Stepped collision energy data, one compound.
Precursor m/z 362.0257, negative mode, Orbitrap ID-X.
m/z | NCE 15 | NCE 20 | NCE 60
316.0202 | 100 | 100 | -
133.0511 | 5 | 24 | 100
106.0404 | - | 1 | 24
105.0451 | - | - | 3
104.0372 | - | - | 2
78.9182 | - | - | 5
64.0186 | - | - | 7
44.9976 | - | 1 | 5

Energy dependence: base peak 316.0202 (C13H11BrN5-) at low CE -> 133.0511 (C6H5N4-) at high CE.
ADDUCT: [M+HCOO]-
FRAGMENTS: 316.0202 C13H11BrN5-; 133.0511 C6H5N4-
FORMULA: C13H12BrN5
SMILES: Cc1nnc2ccc(NCc3ccc(Br)cc3)nn12
